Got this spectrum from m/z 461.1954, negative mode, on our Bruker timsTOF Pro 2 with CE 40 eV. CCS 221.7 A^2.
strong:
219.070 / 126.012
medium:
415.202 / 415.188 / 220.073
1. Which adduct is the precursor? [M+HCOO]-
2. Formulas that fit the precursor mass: C21H29N4O3P (-1.3 ppm), C22H29ClN4O2 (-1.7 ppm), C21H34Cl2N2O2 (-6.1 ppm), C24H33O2PS (+8.0 ppm), C18H33N4O3PS (-9.4 ppm); 119 CHNOPSFCl formulas within 10 ppm
3. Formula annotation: C22H29ClN4O2
4. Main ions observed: 415.188 C22H28ClN4O2-, 219.070 C12H12ClN2-
5. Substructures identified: amide, benzene ring, piperidine, pyrazole, aryl chloride
6. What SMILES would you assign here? CC(C)C(=O)N1CCC(NC(=O)c2cnn(-c3cccc(Cl)c3)c2C(C)C)CC1
